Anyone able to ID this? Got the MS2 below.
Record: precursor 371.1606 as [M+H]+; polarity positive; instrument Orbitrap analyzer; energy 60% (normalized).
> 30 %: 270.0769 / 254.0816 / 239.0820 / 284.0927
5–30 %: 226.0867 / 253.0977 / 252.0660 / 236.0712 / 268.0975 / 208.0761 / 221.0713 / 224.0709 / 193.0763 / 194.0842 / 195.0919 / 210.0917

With [M+H]+ as the ion type, we get M = 371.1606 - 1.0073 = 370.1533.
Within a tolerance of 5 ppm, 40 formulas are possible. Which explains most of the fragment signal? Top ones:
C11H24FN6O5P +0.9 ppm, 98%
C20H22N2O5 +1.2 ppm, 100%
C10H20F2N8O5 +2.3 ppm, 98%
Best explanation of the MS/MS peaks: C20H22N2O5 (+1.2 ppm, RDBE 11).
Assigned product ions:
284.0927 C16H14NO4+, loss of C4H9NO
268.0975 C16H14NO3+, loss of C4H9NO2
254.0816 C15H12NO3+, loss of C5H11NO2
253.0977 C15H13N2O2+, loss of C5H10O3
252.0660 C15H10NO3+, loss of C5H13NO2
239.0820 C14H11N2O2+, loss of C6H12O3
236.0712 C15H10NO2+, loss of C5H13NO3
221.0713 C14H9N2O+, loss of C6H14O4
208.0761 C14H10NO+, loss of C6H13NO4
Fragment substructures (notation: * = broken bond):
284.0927 *OC(=O)c1c(C)nc(C)c(C(=O)OC)c1-c1ccccc1*
268.0975 *C(=O)c1c(C)nc(C)c(C(=O)OC)c1-c1ccccc1*
236.0712 *c1ccccc1-c1c(*)c(C)nc(C)c1C(=O)OC
We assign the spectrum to Dehydronitrosonisoldipine, formula C20H22N2O5, SMILES CC(C)COC(=O)c1c(C)nc(C)c(C(=O)OC)c1-c1ccccc1N=O.
